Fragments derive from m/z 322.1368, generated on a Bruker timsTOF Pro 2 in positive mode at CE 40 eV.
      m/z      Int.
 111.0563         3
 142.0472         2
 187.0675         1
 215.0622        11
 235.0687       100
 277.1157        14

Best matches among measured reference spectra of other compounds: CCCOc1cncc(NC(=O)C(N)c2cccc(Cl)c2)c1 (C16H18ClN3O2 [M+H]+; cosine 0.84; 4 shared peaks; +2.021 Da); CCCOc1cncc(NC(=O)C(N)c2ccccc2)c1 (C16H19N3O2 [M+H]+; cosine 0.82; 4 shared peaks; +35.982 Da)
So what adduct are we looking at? [M+H]+
Proposed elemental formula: C16H17F2N3O2
For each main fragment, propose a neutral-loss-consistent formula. 277.1157 C15H15F2N2O+; 235.0687 C12H9F2N2O+
Which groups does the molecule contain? amide; primary amine; benzene ring; pyridine; aryl fluoride
Identify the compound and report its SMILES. CCCOc1cncc(NC(=O)C(N)c2ccc(F)cc2F)c1
